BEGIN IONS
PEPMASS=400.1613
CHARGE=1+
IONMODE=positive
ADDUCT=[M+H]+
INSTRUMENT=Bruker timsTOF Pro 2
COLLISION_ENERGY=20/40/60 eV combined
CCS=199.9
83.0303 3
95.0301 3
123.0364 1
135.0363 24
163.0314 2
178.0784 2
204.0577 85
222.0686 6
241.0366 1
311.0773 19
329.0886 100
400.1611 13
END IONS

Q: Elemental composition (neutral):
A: C20H22FN5OS
Q: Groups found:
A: amide; tertiary amine; benzene ring; pyrrolidine; thiophene; aryl fluoride
Q: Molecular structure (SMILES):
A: n1(-c2ccc(F)cc2)nc(C(=O)NCC(c2cccs2)N2CCCC2)nc1C
